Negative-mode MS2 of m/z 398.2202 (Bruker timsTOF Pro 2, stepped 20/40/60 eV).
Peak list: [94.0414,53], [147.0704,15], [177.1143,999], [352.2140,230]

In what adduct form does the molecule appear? [M+HCOO]-. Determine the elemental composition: C20H27N5O. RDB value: 10. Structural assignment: CC(CCc1ccccc1)NC(=O)N1CCC(Nc2cccnn2)CC1.
